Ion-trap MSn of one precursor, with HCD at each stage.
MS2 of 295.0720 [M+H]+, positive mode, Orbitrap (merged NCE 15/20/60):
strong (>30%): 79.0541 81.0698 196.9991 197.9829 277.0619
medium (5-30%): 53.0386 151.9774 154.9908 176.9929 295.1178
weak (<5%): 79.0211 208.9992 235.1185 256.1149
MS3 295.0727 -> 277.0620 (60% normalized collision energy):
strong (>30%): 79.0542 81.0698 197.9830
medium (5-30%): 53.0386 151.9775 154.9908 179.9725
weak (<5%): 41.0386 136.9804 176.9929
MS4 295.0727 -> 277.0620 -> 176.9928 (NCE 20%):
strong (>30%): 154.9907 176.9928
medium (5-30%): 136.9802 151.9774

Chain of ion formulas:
C11H14F3N2O2S+ -(H2O)-> C11H12F3N2OS+ -(C6H9F)-> C5H3F2N2OS+
{"formula": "C11H13F3N2O2S", "smiles": "O=C(NCC1(O)CCCC1)c1ncsc1C(F)(F)F", "name": "N-[(1-hydroxycyclopentyl)methyl]-5-(trifluoromethyl)-1,3-thiazole-4-carboxamide"}
